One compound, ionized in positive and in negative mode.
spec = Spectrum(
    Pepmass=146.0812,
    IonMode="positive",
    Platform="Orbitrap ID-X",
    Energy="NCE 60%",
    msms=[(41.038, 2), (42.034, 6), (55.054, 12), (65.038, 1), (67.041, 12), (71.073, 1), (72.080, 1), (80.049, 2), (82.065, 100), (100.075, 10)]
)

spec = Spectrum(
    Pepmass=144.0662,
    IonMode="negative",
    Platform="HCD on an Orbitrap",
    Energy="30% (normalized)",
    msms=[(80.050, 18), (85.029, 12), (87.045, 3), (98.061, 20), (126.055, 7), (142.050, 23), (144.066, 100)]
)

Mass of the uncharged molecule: 145.0739 from 146.0812 as [M+H]+; 145.0735 from 144.0662 as [M-H]-.
Question: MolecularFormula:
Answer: C6H11NO3
Question: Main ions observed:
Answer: from the [M+H]+ precursor, 100.075 C5H10NO+; 82.065 C5H8N+; 67.041 C4H5N+; 55.054 C4H7+; 42.034 C2H4N+
Question: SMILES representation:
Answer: O=C(O)C1(C)CC(O)CN1
